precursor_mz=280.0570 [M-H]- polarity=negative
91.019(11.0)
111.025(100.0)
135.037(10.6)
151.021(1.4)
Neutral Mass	281.0634
Candidate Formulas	C7H15F4N3S2 (-0.3 ppm), C6H11F4N3O5 (+2.8 ppm), C12H12FN3O2S (+3.0 ppm), C5H15ClF2N5O2P (+8.1 ppm); 39 CHNOPSFCl formulas within 10 ppm
Formula	C12H12FN3O2S
Precursor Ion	C12H11FN3O2S-
Fragments	111.025 C6H4FO-, 91.019 C6H3O-
Smiles	CCc1nnc(NC(=O)COc2ccc(F)cc2)s1
Instrument	Bruker timsTOF Pro 2
Collision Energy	60 eV
Ccs	165.2
